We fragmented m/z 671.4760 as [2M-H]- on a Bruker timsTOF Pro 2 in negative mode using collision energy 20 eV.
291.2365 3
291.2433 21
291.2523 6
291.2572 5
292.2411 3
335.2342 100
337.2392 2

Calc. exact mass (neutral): 336.2413. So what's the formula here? C19H32N2O3. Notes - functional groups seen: carboxylic acid; amide; tertiary amine; piperidine. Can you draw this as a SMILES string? O=C(O)C1(C(=O)NCC2CCN(CC3CC3)CC2)CCCCCC1.
